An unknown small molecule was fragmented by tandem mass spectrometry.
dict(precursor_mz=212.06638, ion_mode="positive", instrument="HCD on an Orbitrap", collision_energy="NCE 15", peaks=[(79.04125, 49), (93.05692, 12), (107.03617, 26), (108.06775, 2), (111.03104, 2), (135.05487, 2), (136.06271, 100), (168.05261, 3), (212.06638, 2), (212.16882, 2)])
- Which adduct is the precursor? [M+H]+
- Looking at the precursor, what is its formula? C8H10N3O4+
- Assign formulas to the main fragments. 136.06271 C7H8N2O+; 107.03617 C6H5NO+; 79.04125 C5H5N+
- what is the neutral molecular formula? C8H9N3O4
- What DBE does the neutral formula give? 6
- Likely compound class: Organoheterocyclic compounds > Pyridines and derivatives > Pyridinecarboxylic acids and derivatives
- Structural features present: amide; nitro; pyridine
- Enter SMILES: O=C(NCCO[N+](=O)[O-])c1cccnc1
- Name: Nicorandil
